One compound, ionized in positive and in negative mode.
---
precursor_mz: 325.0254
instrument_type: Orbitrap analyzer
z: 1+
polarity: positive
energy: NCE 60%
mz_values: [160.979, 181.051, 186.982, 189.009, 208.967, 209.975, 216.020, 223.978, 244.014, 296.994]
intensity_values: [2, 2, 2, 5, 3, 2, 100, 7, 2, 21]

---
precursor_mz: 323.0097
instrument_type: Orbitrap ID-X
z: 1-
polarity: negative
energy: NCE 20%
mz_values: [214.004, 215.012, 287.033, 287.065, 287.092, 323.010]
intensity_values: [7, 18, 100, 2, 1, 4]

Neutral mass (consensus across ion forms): 324.0181 from 325.0254 as [M+H]+, 324.0170 from 323.0097 as [M-H]-
{"formula": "C13H10Cl2N4O2", "fragments": "from the [M-H]- precursor, 287.033 C13H8ClN4O2-, 215.012 C10H4ClN4-, 214.004 C10H3ClN4-", "smiles": "CCOC(=O)c1nn(-c2ccc(Cl)cc2Cl)c(N)c1C#N", "name": "ethyl 5-amino-4-cyano-1-(2,4-dichlorophenyl)-1H-pyrazole-3-carboxylate"}
